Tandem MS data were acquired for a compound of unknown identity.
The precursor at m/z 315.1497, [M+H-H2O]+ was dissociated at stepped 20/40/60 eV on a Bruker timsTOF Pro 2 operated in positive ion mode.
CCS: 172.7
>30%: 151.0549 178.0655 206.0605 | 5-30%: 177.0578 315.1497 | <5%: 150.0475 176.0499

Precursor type [M+H-H2O]+; M(neutral) = 315.1497 + 17.0033 = 332.1530 Da.
Formula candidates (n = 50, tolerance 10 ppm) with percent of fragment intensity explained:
C12H22FN6O2P +1.2 ppm, 99%
C21H20N2O2 +1.5 ppm, 99%
C9H23F2N6O3P -2.2 ppm, 92%
C11H18F2N8O2 +2.7 ppm, 79%
Equal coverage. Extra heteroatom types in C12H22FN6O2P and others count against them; C21H20N2O2 stands (+1.5 ppm, RDBE 13).
Going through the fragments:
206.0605 C14H8NO+, loss of C7H11N
178.0655 C13H8N+, loss of C8H11NO
177.0578 C13H7N+, loss of C8H12NO
151.0549 C12H7+, loss of C9H12N2O
Taken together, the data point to N#Cc1ccccc1-c1ccccc1C(=O)N1CCC(O)(C2CC2)C1 (C21H20N2O2).
